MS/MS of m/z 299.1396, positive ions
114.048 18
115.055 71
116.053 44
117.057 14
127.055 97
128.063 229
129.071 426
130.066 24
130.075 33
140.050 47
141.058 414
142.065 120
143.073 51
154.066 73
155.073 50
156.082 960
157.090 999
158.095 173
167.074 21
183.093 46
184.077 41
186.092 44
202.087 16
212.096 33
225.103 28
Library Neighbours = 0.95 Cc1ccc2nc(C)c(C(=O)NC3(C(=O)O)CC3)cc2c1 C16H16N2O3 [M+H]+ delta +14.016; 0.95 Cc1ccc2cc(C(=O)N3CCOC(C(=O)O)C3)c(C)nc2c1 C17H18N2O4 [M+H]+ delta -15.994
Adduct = [M+H]+
Candidate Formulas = C17H18N2O3 (+1.9 ppm), C14H25ClF2S (-3.5 ppm), C12H18F4N2O2 (+6.3 ppm); 33 CHNOPSFCl formulas within 10 ppm
Formula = C17H18N2O3
Fragments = 157.090 C11H11N+; 156.082 C11H10N+; 155.073 C11H9N+; 154.066 C11H8N+; 143.073 C10H9N+; 141.058 C10H7N+; 140.050 C10H6N+; 127.055 C10H7+
Smiles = Cc1ccc2nc(C)c(C(=O)NC3(C(=O)O)CCC3)cc2c1
Instrument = Bruker timsTOF Pro 2
Collision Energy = 60 eV
Ccs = 173.8
